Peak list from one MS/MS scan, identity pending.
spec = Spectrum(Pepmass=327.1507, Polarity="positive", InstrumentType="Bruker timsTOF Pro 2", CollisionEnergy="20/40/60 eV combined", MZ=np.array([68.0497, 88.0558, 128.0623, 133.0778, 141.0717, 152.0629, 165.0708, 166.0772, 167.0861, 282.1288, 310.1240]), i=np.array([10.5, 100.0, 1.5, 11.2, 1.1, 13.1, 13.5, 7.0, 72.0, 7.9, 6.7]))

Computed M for [M+H]+: 327.1507 - 1.0073 = 326.1434
Elemental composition C19H19FN2O2 (+1.1 ppm, RDBE 11), picked from 42 formulas within 10 ppm.
Main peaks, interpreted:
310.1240 C19H17FNO2+, loss of ammonia (H3N)
282.1288 C18H17FNO+, loss of formamide (or NH3 + CO) (CH3NO)
166.0772 C13H10+, loss of C6H10FN2O2
133.0778 C5H10FN2O+, loss of C14H10O
88.0558 C4H7FN+, loss of C15H13NO2
68.0497 C4H6N+, loss of C15H14FNO2
Explained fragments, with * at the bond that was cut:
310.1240 *C(=O)C1CC(F)CN1C(=O)Cc1ccc(-c2ccccc2)cc1
282.1288 *C1CC(F)CN1C(=O)Cc1ccc(-c2ccccc2)cc1
166.0772 *Cc1ccc(-c2ccccc2)cc1
133.0778 *N1CC(F)CC1C(N)=O
The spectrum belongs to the C19H19FN2O2 compound NC(=O)C1CC(F)CN1C(=O)Cc1ccc(-c2ccccc2)cc1.
Some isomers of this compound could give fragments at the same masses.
